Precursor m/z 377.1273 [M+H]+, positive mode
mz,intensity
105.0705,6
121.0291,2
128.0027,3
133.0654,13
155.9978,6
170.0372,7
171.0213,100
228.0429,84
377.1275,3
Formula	C19H21ClN2O4
Fragments	228.0429 C10H11ClNO3+, 171.0213 C8H8ClO2+, 133.0654 C9H9O+
Groups	amide; alcohol; methoxy; secondary amine; benzene ring; aryl chloride
Smiles	C(Oc1c(Cl)cc(CNC2c3ccccc3CC2O)cc1OC)C(N)=O
Instrument	Bruker timsTOF Pro 2
Collision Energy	stepped 20/40/60 eV
Ccs	184.4
